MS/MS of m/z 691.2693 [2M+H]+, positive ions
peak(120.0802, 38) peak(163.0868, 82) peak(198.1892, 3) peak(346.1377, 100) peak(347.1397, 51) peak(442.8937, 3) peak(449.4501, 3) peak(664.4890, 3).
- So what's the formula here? C15H18F3N3O3
- Annotated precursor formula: C30H37F6N6O6+
- Can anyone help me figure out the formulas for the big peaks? 346.1377 C15H19F3N3O3+; 163.0868 C9H11N2O+; 120.0802 C8H10N+
- What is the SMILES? Cc1cc(C)c(CNC(=O)N2CC(C(=O)O)C(C(F)(F)F)C2)cn1
- Which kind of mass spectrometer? Bruker timsTOF Pro 2
- Which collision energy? 60 eV
- CCS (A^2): 238.0
